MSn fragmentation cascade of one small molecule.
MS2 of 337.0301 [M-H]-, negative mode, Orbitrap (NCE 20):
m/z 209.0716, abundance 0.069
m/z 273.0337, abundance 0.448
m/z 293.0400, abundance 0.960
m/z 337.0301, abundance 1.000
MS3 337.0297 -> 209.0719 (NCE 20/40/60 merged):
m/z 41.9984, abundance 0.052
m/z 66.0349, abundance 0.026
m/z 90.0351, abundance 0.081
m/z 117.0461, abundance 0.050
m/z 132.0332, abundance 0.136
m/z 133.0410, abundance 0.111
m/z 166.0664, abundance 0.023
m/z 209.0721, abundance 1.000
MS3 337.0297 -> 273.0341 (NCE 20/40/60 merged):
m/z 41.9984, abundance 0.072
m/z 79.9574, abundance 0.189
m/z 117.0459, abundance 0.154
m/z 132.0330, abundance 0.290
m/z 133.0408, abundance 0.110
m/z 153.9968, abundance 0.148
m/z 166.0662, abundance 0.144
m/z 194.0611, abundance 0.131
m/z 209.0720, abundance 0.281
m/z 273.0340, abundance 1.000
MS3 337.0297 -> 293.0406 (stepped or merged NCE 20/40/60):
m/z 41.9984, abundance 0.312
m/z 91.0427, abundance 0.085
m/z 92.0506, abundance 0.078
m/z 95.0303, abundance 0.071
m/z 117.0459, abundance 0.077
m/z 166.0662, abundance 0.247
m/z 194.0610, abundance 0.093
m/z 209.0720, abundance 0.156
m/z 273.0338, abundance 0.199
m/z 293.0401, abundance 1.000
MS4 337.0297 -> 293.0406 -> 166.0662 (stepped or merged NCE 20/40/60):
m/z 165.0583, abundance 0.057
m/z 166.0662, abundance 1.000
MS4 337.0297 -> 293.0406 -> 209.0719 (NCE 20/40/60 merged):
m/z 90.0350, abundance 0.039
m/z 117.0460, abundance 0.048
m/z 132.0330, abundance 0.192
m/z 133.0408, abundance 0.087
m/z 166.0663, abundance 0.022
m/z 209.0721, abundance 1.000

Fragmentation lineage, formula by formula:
C14H10FN2O5S- -(CHFO2)-> C13H9N2O3S-
C14H10FN2O5S- -(CO2)-> C13H10FN2O3S-
1. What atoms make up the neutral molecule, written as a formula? C14H11FN2O5S
2. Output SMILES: NC(=O)c1ccccc1NS(=O)(=O)c1ccc(C(=O)O)cc1F
